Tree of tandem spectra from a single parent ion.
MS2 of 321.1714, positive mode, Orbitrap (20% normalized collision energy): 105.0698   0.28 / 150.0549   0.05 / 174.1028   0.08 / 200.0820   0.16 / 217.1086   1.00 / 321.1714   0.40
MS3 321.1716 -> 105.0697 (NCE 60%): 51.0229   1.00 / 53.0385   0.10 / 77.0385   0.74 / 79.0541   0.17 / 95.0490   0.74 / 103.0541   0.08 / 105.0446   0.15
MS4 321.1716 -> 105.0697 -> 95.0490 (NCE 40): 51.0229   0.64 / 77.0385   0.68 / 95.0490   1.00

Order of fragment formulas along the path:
C19H21N4O+ -(C11H12N4O)-> C8H9+
{"adduct": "[M+H]+", "formula": "C19H20N4O", "smiles": "CC(NC(=O)NCc1ccccc1-n1ccnc1)c1ccccc1"}
